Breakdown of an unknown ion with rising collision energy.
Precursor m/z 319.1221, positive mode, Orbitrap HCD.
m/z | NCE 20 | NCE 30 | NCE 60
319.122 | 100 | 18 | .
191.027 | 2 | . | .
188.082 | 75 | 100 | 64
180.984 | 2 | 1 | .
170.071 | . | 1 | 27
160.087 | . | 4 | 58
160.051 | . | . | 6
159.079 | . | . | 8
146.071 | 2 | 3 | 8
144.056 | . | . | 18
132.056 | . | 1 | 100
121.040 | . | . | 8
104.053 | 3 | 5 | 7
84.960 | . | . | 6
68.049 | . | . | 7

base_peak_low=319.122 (C15H19N4O2S+); base_peak_high=132.056 (C7H6N3+)
1. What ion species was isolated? [M+H]+
2. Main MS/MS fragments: 188.082 C10H10N3O+, 170.071 C10H8N3+, 160.087 C9H10N3+, 144.056 C8H6N3+, 132.056 C7H6N3+
3. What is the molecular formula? C15H18N4O2S
4. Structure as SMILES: N#Cc1cccc(N2CCOC(C(=O)N3CCSCC3)C2)n1
